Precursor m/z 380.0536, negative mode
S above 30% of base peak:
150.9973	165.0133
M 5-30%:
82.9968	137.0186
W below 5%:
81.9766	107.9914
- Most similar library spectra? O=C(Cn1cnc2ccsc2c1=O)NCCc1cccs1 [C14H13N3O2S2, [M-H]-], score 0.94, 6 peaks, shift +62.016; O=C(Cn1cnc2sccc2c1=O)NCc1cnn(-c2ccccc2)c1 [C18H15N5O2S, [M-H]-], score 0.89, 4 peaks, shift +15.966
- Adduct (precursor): [M-H]-
- Proposed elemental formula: C19H15N3O2S2
- Mass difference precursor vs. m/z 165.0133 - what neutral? C12H9NOS
- SMILES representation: O=C(Cn1cnc2ccsc2c1=O)NC(c1ccccc1)c1cccs1
- Instrument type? Bruker timsTOF Pro 2
- Which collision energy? 40 eV
- Collision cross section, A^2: 190.8
